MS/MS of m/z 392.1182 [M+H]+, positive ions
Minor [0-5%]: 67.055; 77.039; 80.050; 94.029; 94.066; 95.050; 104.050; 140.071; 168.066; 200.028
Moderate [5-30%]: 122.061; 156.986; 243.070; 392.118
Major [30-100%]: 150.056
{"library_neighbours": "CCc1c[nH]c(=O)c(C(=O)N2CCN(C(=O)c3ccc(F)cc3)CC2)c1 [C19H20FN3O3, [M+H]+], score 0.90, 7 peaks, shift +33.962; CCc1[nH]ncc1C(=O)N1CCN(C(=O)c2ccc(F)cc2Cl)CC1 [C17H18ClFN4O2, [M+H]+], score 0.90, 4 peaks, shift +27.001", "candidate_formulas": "C10H26N5O5PS2 (-1.0 ppm), C19H19ClFN3O3 (+2.6 ppm), C13H22N5O5PS (+7.7 ppm); 141 CHNOPSFCl formulas within 10 ppm", "formula": "C19H19ClFN3O3", "precursor_ion": "C19H20ClFN3O3+", "groups": "amide; benzene ring; pyridine; piperazine; aryl fluoride; aryl chloride", "smiles": "c1ccc(F)c(C(=O)N2CCN(C(=O)c3cc(CC)c[nH]c3=O)CC2)c1Cl", "name": "3-[4-(2-chloro-6-fluorobenzoyl)piperazine-1-carbonyl]-5-ethyl-1,2-dihydropyridin-2-one", "instrument": "Bruker timsTOF Pro 2", "collision_energy": "stepped 20/40/60 eV", "ccs": "189.5"}
